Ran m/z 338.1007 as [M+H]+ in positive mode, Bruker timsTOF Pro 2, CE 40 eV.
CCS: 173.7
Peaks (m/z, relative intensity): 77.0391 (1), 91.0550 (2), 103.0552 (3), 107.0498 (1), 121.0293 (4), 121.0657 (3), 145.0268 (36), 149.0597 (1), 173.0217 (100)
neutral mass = 337.0926
precursor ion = C17H15F3NO3+
fragments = 173.0217 C8H4F3O+, 145.0268 C7H4F3+
formula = C17H14F3NO3
rdbe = 10
groups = amide; benzene ring; trifluoromethyl
name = N-[(2,3-dihydro-1,4-benzodioxin-2-yl)methyl]-4-(trifluoromethyl)benzamide
smiles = c1cc(C(F)(F)F)ccc1C(=O)NCC1COc2ccccc2O1
